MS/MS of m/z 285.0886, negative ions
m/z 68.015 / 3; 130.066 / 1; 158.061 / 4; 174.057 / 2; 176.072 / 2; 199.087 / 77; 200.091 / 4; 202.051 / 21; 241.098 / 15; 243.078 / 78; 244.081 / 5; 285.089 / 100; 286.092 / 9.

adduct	[M-H]-
neutral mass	286.0954
formula	C15H14N2O4
precursor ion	C15H13N2O4-
smiles	O=C(O)c1ccc2c(c1)CN(C(=O)Cc1ccon1)CC2
instrument	Bruker timsTOF Pro 2
collision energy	20 eV
ccs	172.2
